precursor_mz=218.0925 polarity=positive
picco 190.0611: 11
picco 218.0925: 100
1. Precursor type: [M+H]+
2. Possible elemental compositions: C11H11N3O2 (+0.4 ppm), C8H15ClF3N (+3.3 ppm), C6H14F3N3S (-3.8 ppm), C6H12ClN7 (+4.4 ppm), C8H12FN3O3 (-4.8 ppm)
3. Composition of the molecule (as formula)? C11H11N3O2
4. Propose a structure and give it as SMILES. CCn1cnnc1-c1ccc(C(=O)O)cc1
5. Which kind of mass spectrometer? Orbitrap ID-X
6. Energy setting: NCE 20
